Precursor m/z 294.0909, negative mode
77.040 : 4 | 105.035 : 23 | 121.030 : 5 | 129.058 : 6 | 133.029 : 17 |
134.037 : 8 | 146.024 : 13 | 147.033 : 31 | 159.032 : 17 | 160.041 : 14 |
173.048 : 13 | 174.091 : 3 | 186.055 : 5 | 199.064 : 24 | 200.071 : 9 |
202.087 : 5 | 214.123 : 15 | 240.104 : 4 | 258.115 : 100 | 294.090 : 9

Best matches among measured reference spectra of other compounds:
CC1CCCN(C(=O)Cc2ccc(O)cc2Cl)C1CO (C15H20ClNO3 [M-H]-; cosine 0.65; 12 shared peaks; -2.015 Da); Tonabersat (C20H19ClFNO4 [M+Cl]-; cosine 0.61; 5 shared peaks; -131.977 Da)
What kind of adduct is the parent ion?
[M-H]-
Which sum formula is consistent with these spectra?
C15H18ClNO3
Fragment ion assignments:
258.115 C15H16NO3-; 214.123 C14H16NO-; 199.064 C12H9NO2-; 160.041 C9H6NO2-; 159.032 C9H5NO2-; 147.033 C8H5NO2-; 133.029 C8H5O2-; 105.035 C7H5O-
What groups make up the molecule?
amide, phenol, alcohol, benzene ring, pyrrolidine, aryl chloride
Any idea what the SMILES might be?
O=C(Cc1ccc(O)cc1Cl)N1CC2CCC(O)C2C1
Instrument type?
Bruker timsTOF Pro 2
CE:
40 eV
Collision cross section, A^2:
165.4
